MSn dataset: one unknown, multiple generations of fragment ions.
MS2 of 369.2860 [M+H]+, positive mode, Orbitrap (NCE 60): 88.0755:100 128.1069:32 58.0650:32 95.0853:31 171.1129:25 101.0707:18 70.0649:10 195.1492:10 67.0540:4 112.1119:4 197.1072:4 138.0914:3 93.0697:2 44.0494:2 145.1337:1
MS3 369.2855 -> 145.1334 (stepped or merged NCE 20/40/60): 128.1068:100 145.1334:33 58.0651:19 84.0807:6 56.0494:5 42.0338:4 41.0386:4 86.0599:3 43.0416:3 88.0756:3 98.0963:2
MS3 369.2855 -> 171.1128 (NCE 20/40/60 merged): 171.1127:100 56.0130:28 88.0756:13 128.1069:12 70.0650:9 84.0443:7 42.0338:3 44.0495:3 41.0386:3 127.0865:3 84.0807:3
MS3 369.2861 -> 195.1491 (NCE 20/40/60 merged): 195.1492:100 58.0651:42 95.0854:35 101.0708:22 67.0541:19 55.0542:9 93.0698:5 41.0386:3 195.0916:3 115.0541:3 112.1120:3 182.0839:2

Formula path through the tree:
C19H37N4O3+ -(C12H20N2O2)-> C7H17N2O+
C19H37N4O3+ -(C11H22N2O)-> C8H15N2O2+
C19H37N4O3+ -(C8H18N2O2)-> C11H19N2O+
1. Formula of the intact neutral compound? C19H36N4O3
2. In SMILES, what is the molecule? CC(CNC(=O)NCC1(N2CCOCC2)CCCCC1)N1CCOCC1
